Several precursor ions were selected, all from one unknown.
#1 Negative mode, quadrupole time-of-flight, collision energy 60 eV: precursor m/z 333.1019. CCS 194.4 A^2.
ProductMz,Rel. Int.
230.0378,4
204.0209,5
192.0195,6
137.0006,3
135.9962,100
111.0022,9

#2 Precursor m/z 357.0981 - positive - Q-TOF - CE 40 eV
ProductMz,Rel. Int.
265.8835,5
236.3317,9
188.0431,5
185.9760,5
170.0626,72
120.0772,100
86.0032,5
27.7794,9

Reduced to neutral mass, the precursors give 334.1092 from 333.1019 as [M-H]-, 334.1089 from 357.0981 as [M+Na]+.
FORMULA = C17H19ClN2O3
FRAGMENTS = from the [M-H]- precursor, 230.0378 C13H9ClNO-, 204.0209 C11H7ClNO-, 111.0022 C6H4Cl-
SMILES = Cc1nc(CN2CCCCC2C(=O)O)oc1-c1ccc(Cl)cc1
